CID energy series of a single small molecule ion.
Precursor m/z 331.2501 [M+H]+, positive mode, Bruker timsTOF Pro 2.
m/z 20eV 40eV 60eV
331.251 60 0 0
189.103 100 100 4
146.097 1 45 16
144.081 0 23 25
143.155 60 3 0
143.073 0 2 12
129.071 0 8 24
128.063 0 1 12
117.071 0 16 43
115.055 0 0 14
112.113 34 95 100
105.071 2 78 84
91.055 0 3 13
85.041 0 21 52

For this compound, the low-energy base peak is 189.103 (C11H13N2O+) and the high-energy base peak is 112.113 (C7H14N+).
{"fragments": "189.103 C11H13N2O+, 146.097 C10H12N+, 144.081 C10H10N+, 143.155 C8H19N2+, 143.073 C10H9N+, 129.071 C10H9+, 128.063 C10H8+, 117.071 C9H9+", "formula": "C19H30N4O", "smiles": "CNCCC1CCN(C(=O)NCC2Cc3ccccc3CN2)CC1"}
